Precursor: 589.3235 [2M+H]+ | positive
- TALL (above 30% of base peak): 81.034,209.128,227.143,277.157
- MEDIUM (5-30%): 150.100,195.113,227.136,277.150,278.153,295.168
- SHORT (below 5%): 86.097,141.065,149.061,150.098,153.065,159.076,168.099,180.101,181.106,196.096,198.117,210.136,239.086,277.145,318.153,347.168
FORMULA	C15H22N2O4
PRECURSOR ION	C30H45N4O8+
SMILES	CCC(C)(O)CNC(=O)C1CC(=O)N(Cc2ccco2)C1
NAME	1-[(furan-2-yl)methyl]-N-(2-hydroxy-2-methylbutyl)-5-oxopyrrolidine-3-carboxamide
INSTRUMENT	Bruker timsTOF Pro 2
COLLISION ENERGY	40 eV
CCS	237.8
